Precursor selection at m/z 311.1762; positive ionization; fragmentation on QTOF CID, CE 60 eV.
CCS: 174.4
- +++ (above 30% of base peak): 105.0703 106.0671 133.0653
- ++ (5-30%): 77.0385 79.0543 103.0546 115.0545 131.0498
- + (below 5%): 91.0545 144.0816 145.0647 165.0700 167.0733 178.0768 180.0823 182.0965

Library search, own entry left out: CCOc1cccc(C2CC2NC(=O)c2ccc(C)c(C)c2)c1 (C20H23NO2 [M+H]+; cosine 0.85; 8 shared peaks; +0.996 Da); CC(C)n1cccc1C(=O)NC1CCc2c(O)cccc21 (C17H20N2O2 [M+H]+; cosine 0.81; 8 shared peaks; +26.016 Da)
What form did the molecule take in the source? [M+H]+
Based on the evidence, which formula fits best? C19H22N2O2
Class-specific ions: 91.0545 = benzyl/tropylium, 77.0385 = phenyl
Best-matching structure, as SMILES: CCNCc1ccccc1NC(=O)C1CCOc2ccccc21
